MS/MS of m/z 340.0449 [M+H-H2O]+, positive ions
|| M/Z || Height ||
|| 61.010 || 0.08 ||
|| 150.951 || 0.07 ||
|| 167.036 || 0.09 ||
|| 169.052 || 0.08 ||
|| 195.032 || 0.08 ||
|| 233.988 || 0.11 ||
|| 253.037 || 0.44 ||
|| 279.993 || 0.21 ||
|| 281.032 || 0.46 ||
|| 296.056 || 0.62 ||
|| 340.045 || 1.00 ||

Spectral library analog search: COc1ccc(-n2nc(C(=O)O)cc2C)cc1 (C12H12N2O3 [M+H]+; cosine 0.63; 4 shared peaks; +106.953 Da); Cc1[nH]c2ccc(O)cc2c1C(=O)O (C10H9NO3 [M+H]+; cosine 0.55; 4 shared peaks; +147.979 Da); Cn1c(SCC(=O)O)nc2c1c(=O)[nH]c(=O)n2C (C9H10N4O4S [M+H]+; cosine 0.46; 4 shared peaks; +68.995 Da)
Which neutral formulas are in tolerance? C15H13F2NO5S (-0.2 ppm), C12H18Cl2FN3O2S (+0.3 ppm), C10H12Cl2F3N7 (-0.4 ppm), C17H11NO8 (-0.8 ppm); 65 CHNOPSFCl formulas within 5 ppm
Which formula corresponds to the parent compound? C17H11NO8
Which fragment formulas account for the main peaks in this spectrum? 296.056 C16H10NO5+; 281.032 C15H7NO5+; 253.037 C14H7NO4+
Identify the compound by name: Aristolochic acid d
Annotated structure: C(=O)(O)c1cc2c(c3c1c([N+](=O)[O-])cc1c(OC)cc(O)cc13)OCO2
Instrument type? Orbitrap ID-X
Collision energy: NCE 20/30/60 merged
